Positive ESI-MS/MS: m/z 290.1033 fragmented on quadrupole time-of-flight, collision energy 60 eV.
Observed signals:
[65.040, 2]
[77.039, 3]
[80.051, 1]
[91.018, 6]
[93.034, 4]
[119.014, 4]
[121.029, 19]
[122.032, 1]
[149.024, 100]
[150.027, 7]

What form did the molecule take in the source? [M+H]+. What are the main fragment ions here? 149.024 C8H5O3+; 121.029 C7H5O2+; 91.018 C6H3O+. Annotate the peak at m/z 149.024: C8H5O3+. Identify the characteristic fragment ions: 77.039 = phenyl. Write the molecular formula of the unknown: C15H15NO5. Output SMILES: C1(C(=O)O)CC2CCC1N2C(=O)c1cccc2c1OCO2.
